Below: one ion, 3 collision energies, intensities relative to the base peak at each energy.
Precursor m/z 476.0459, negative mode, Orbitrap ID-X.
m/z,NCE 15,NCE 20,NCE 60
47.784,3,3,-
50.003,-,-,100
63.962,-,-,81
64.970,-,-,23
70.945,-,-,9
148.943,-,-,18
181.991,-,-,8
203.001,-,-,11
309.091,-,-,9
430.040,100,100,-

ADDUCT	[M+HCOO]-
FRAGMENTS	430.040 C17H18Cl2N3O4S-, 203.001 C10H4ClN2O-, 64.970 HO2S-, 63.962 O2S-
FORMULA	C17H19Cl2N3O4S
SMILES	O=c1c(Cl)c(Cl)cnn1-c1ccc(S(=O)(=O)NC2CCC(CO)CC2)cc1
